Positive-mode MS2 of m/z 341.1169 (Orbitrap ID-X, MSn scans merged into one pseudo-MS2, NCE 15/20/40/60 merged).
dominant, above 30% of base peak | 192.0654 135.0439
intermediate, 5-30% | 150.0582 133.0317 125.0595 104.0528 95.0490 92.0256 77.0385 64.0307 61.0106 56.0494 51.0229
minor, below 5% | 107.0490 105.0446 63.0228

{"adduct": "[M+H]+", "neutral_mass": "340.1093", "candidate_formulas": "C13H14F2N6O3 (+0.2 ppm), C15H20N2O5S (+1.0 ppm), C9H21N6O4PS (+4.0 ppm); 44 CHNOPSFCl formulas within 5 ppm", "formula": "C15H20N2O5S", "smiles": "COc1ccc(C(=O)NCC(=O)NC(CCSC)C(=O)O)cc1"}
